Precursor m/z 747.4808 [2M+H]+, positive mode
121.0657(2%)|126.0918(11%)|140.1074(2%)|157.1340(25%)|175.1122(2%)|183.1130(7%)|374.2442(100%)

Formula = C21H31N3O3
Precursor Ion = C42H63N6O6+
Fragments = 374.2442 C21H32N3O3+, 157.1340 C8H17N2O+, 126.0918 C7H12NO+
Smiles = CNC(=O)CC1CCN(C(=O)NCC2(c3ccccc3OC)CCC2)CC1
Name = N-{[1-(2-methoxyphenyl)cyclobutyl]methyl}-4-[(methylcarbamoyl)methyl]piperidine-1-carboxamide
Instrument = Bruker timsTOF Pro 2
Collision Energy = stepped 20/40/60 eV
Ccs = 269.8
